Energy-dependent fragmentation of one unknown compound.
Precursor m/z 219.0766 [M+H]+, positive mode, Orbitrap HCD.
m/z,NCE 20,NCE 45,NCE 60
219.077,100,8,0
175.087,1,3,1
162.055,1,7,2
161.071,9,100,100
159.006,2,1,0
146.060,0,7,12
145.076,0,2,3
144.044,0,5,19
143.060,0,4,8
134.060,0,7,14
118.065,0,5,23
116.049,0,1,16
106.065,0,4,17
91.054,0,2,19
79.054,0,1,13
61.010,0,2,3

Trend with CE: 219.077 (C11H11N2O3+) dominant early, 161.071 (C9H9N2O+) dominant late.
What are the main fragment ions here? 161.071 C9H9N2O+; 144.044 C9H6NO+. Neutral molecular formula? C11H10N2O3. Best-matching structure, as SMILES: Cc1cccc2c(=O)n(CC(=O)O)cnc12.
